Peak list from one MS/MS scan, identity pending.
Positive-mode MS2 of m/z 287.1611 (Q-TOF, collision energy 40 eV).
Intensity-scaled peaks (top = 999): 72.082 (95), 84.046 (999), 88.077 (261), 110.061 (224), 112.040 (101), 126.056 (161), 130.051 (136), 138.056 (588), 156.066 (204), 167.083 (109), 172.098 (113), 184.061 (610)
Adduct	[M+H]+
Formula	C13H22N2O5
Groups	carboxylic acid; amide; lactam; methoxy
Smiles	COCCC(NC(=O)C1CC(=O)N(C(C)C)C1)C(=O)O
